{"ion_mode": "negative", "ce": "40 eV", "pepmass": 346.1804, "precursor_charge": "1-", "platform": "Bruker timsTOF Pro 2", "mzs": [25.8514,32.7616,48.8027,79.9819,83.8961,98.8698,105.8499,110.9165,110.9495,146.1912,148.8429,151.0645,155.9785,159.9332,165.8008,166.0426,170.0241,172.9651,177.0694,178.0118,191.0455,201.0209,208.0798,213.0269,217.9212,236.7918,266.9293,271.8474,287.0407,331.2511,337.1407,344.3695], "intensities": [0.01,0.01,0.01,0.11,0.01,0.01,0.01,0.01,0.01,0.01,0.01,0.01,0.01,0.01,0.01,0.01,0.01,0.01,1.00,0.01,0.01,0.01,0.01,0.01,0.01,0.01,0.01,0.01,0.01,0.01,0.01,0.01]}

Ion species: [M-H]-. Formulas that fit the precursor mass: C15H29N3O4S (-0.6 ppm), C16H22FN7O (+2.0 ppm), C11H28F2N5O3P (-6.1 ppm), C18H25N3O4 (+9.1 ppm); 35 CHNOPSFCl formulas within 10 ppm. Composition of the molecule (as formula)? C15H29N3O4S. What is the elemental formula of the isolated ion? C15H28N3O4S-. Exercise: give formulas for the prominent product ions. 177.0694 C6H13N2O2S-; 79.9819 H2NO2S-. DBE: 3. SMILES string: COC1(CNC(=O)N2CCC(CS(N)(=O)=O)CC2)CCCCC1.
